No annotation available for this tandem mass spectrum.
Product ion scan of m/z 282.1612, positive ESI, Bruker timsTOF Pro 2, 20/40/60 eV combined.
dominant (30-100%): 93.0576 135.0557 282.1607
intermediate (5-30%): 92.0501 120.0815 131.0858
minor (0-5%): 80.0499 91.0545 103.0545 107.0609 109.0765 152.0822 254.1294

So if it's [M+H]+, the molecule itself is 282.1612 - 1.0073 = 281.1539 Da.
14 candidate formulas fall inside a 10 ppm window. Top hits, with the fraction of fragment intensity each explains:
C14H20FN3O2 -0.1 ppm, 99%
C17H19N3O +4.0 ppm, 100%
C14H23N3OS -8.0 ppm, 99%
Parsimony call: C17H19N3O (+4.0 ppm, RDBE 10) beats C14H20FN3O2, which covers the fragments equally but needs more heteroatom kinds.
Subformula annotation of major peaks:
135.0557 C7H7N2O+, loss of C10H13N
131.0858 C10H11+, loss of C7H9N3O
120.0815 C8H10N+, loss of C9H10N2O
109.0765 C6H9N2+, loss of C11H11NO
93.0576 C6H7N+, loss of C11H13N2O
92.0501 C6H6N+, loss of C11H14N2O
Cleaved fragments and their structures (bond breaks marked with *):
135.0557 *C(=O)NCc1cccnc1
131.0858 *C1(c2ccccc2)CCC1
109.0765 *NCc1cccnc1
93.0576 *Cc1cccnc1
The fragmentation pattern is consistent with O=C(NCc1cccnc1)NC1(c2ccccc2)CCC1, formula C17H19N3O.
